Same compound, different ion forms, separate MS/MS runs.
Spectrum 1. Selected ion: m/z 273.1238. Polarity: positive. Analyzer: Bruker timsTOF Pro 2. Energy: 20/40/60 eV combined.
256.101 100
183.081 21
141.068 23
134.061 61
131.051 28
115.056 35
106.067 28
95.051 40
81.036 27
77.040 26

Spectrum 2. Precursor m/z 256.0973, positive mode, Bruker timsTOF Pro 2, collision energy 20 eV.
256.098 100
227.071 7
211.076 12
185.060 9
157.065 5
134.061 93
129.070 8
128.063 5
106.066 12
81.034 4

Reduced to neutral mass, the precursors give 272.1165 from 273.1238 as [M+H]+; 272.1166 from 256.0973 as [M+H-NH3]+.
Formula: C15H16N2O3
Fragments: from the [M+H]+ precursor, 256.101 C15H14NO3+, 134.061 C8H8NO+, 131.051 C9H7O+, 106.067 C7H8N+, 95.051 C6H7O+
Smiles: NC(=O)c1cccc(CNC(=O)CCc2ccco2)c1
